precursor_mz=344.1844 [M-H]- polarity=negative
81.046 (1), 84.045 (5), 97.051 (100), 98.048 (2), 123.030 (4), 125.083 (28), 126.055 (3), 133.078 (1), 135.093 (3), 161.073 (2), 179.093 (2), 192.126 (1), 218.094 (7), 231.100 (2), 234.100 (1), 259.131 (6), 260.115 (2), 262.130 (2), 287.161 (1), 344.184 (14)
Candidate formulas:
C16H23N7O2 (+1.0 ppm), C16H31N3OS2 (+2.4 ppm), C20H27NO4 (-6.8 ppm), C18H32ClNOS (+6.8 ppm); 32 CHNOPSFCl formulas within 10 ppm
Q: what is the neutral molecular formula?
C16H23N7O2
Annotated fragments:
218.094 C11H12N3O2-, 125.083 C5H9N4-, 97.051 C3H5N4-
Loss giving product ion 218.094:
C5H10N4
Structure, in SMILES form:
CCn1nc(C)nc1NC(=O)C1CCC(=O)N(C)C1c1nccn1C
Instrument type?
Bruker timsTOF Pro 2
CE:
40 eV
CCS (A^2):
199.0
